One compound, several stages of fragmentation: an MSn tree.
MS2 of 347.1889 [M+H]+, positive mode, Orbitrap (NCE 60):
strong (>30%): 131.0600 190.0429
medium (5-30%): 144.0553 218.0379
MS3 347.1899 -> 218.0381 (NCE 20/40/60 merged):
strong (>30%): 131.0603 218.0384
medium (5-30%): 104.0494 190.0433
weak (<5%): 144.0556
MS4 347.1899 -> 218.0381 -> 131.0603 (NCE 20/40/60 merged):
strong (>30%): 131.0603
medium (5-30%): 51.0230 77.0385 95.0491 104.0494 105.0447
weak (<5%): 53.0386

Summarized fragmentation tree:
C18H27N4OS+ -(C8H19N)-> C10H8N3OS+ -(C2HNOS)-> C8H7N2+
1. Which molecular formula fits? C18H26N4OS
2. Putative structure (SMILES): CCCCNc1nc(SCC(=O)NC(C)CC)nc2ccccc12
